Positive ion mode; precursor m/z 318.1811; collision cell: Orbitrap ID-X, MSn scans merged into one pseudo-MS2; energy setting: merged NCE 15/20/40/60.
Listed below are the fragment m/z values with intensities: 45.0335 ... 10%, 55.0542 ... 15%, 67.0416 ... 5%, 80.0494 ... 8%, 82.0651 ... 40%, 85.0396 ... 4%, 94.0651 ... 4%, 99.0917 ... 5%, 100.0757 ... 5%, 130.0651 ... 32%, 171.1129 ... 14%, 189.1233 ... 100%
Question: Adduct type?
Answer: [M+H]+
Question: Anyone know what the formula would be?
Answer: C17H23N3O3
Question: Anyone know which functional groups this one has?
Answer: amide, alcohol, methoxy, tertiary amine, benzene ring, indole, pyrrolidine
Question: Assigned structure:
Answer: O=C(COC)NC1CC(CO)N(Cc2c[nH]c3ccccc23)C1
